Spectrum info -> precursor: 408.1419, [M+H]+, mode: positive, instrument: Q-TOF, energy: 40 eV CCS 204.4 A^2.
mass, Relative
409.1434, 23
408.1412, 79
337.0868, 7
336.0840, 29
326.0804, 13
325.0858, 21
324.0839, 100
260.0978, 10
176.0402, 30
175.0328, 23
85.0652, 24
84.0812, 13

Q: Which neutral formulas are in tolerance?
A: C10H26ClN7O6S (-1.9 ppm), C19H25N3O3S2 (+2.2 ppm), C15H27ClN5O2PS (+8.5 ppm), C11H24F3N7O2S2 (-9.5 ppm); 150 CHNOPSFCl formulas within 10 ppm
Q: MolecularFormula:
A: C19H25N3O3S2
Q: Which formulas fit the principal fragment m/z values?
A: 336.0840 C15H18N3O2S2+; 324.0839 C14H18N3O2S2+; 176.0402 C9H8N2S+
Q: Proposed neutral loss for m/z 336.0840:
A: C4H8O
Q: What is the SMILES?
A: O=S(=O)(c1ccc(-c2csc(NCC3CCCO3)n2)cc1)N1CCCCC1
